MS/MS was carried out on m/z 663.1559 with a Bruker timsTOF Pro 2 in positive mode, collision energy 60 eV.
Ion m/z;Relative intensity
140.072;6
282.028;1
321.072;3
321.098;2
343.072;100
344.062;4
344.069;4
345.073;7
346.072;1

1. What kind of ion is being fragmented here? [2M+Na]+
2. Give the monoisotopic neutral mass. 320.0831
3. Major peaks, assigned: 343.072 C15H16N2NaO4S+
4. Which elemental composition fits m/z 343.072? C15H16N2NaO4S+
5. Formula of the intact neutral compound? C15H16N2O4S
6. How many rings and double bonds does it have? 9
7. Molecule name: N-[(2,3-dihydro-1,4-benzodioxin-6-yl)methyl]-6-methanesulfonylpyridin-3-amine
8. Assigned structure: CS(=O)(=O)c1ccc(NCc2ccc3c(c2)OCCO3)cn1
